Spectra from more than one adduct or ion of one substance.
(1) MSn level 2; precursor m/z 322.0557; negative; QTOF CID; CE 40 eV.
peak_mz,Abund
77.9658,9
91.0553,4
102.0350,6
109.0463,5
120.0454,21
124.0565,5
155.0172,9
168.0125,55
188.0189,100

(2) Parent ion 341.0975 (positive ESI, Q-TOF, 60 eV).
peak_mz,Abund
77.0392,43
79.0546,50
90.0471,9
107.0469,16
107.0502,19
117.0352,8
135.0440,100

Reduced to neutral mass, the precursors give 323.0630 from 322.0557 as [M-H]-, 323.0637 from 341.0975 as [M+NH4]+.
Chemical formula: C15H14FNO4S. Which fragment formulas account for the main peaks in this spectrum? from the [M+NH4]+ precursor, 135.0440 C8H7O2+; 79.0546 C6H7+. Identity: 3-[(2-fluoro-6-methylbenzenesulfonamido)methyl]benzoic acid. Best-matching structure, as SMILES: Cc1cccc(F)c1S(=O)(=O)NCc1cccc(C(=O)O)c1.
